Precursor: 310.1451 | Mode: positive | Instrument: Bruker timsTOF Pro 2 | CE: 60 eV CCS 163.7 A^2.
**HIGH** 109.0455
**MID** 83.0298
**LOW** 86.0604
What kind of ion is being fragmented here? [M+H]+. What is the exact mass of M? 309.1376. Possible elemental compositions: C16H20FNO4 (+0.6 ppm), C14H22F3NOS (+1.3 ppm), C19H19NO3 (+4.3 ppm), C14H19F4NO2 (+8.5 ppm), C16H21ClFN3 (-9.6 ppm); 30 CHNOPSFCl formulas within 10 ppm. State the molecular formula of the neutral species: C16H20FNO4. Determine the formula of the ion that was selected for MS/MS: C16H21FNO4+. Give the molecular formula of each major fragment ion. 109.0455 C7H6F+, 86.0604 C4H8NO+. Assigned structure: O1CCN(C(=O)C(C)CCc2cccc(F)c2)CC1C(=O)O. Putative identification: 4-[4-(3-fluorophenyl)-2-methylbutanoyl]morpholine-2-carboxylic acid.
